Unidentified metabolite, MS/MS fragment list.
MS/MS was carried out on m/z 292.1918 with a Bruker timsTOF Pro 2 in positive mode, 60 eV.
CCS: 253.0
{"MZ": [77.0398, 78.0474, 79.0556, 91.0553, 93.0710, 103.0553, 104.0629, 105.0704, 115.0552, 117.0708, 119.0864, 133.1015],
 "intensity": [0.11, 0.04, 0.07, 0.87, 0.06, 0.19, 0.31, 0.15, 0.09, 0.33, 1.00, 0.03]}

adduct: [M+H]+
formula: C17H25NO3
smiles: CCc1ccc(C(NC(=O)C2COCCO2)C(C)C)cc1
